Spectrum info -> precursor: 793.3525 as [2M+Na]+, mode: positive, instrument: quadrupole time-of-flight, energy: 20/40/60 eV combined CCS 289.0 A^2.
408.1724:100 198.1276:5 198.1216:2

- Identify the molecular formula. C21H27N3O2S
- Tentative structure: CC1(C)CC(c2ccccc2)N(C(=O)Nc2ncc(C3CCOCC3)s2)C1
- Structure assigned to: 4,4-dimethyl-N-[5-(oxan-4-yl)-1,3-thiazol-2-yl]-2-phenylpyrrolidine-1-carboxamide
